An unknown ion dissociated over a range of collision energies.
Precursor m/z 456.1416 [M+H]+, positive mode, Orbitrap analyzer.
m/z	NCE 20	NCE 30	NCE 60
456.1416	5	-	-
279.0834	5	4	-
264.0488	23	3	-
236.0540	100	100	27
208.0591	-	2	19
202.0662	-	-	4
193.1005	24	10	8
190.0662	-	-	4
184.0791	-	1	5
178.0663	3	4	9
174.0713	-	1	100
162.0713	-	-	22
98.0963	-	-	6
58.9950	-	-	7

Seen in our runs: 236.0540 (C12H11FNOS+) tops the low-energy scan, 174.0713 (C11H9FN+) tops the high-energy scan.
FRAGMENTS: 264.0488 C13H11FNO2S+; 236.0540 C12H11FNOS+; 208.0591 C11H11FNS+; 193.1005 C7H17N2O2S+; 174.0713 C11H9FN+; 162.0713 C10H9FN+
FORMULA: C20H26FN3O4S2
SMILES: CS(=O)(=O)NCC1CCCCN1C(=O)C1CSC2(c3ccc(F)cc3)CCC(=O)N12
